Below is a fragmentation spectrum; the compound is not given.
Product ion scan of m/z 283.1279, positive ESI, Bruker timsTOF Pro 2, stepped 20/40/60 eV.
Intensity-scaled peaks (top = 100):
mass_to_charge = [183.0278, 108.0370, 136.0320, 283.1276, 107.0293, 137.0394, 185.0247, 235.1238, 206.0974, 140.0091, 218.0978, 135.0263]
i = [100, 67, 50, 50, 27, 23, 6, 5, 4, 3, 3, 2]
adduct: [M+H]+
formula: C14H19FN2OS
smiles: c1c(C(=O)N2CCC(CN)C2)ccc(F)c1CSC
name: 1-(1-{4-fluoro-3-[(methylsulfanyl)methyl]benzoyl}pyrrolidin-3-yl)methanamine
